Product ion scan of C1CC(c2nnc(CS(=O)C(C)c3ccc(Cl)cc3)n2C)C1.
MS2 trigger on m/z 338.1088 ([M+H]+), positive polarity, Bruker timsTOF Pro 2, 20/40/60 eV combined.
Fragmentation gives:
- High: 200.086	151.111	122.072
- Mid: 150.103	123.079	136.088	139.032	124.087
